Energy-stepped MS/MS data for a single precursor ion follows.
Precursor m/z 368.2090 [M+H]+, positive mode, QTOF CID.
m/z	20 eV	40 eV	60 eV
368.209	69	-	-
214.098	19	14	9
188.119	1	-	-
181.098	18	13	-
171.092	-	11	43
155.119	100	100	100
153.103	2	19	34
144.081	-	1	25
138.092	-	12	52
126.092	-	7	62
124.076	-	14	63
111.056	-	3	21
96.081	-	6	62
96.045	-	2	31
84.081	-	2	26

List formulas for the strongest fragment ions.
214.098 C12H12N3O+; 181.098 C9H13N2O2+; 171.092 C11H11N2+; 155.119 C8H15N2O+; 153.103 C8H13N2O+; 138.092 C8H12NO+; 126.092 C7H12NO+; 124.076 C7H10NO+
Which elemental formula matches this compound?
C20H25N5O2
Assigned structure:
CN1CC2C(CCCN2C(=O)NCCc2ccc(-n3cccn3)cc2)C1=O
